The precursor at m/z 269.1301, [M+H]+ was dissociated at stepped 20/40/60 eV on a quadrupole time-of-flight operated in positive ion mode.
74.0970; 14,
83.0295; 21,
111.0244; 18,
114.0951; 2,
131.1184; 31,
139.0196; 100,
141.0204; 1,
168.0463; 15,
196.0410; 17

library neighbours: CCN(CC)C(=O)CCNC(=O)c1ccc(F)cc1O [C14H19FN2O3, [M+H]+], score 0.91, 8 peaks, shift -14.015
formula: C13H17FN2O3
precursor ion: C13H18FN2O3+
groups: amide, phenol, benzene ring, aryl fluoride
smiles: CC(C)CNC(=O)CNC(=O)c1cc(F)ccc1O
